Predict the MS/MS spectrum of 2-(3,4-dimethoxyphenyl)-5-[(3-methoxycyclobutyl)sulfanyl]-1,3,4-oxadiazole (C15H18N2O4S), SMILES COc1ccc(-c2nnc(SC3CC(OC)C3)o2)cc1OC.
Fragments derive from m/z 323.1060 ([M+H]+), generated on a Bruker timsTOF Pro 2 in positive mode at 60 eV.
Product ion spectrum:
{"data": [[77.0396, 330, "C6H5+"], [85.0657, 1000, "C5H9O+"], [92.0507, 291], [94.0423, 168, "C6H6O+"], [120.0455, 231], [121.0287, 167, "C7H5O2+"], [148.0403, 496], [150.0014, 164], [163.0633, 326], [164.0703, 184], [165.0554, 350], [180.0121, 395]]}
CCS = 177.9
